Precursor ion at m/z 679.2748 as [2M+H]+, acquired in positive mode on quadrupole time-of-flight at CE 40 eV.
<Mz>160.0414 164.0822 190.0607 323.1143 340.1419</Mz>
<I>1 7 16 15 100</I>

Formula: C17H17N5O3
Smiles: Cn1nc(-c2ccco2)cc1NC(=O)NCc1cccc(C(N)=O)c1
Name: 3-[({[3-(furan-2-yl)-1-methyl-1H-pyrazol-5-yl]carbamoyl}amino)methyl]benzamide
